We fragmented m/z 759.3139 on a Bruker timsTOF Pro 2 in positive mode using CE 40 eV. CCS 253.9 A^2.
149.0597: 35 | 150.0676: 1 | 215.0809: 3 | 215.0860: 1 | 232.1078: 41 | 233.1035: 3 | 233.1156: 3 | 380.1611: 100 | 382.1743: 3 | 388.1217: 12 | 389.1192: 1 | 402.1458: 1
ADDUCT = [2M+H]+
FORMULA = C21H21N3O4
PRECURSOR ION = C42H43N6O8+
FRAGMENTS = 380.1611 C21H22N3O4+, 232.1078 C12H14N3O2+, 215.0809 C12H11N2O2+, 149.0597 C9H9O2+
NAME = N-[1-(1,3-dioxaindan-5-yl)ethyl]-4-(4-oxo-3,4-dihydroquinazolin-2-yl)butanamide
SMILES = C(CCC(=O)NC(C)c1ccc2c(c1)OCO2)c1nc2ccccc2c(=O)[nH]1
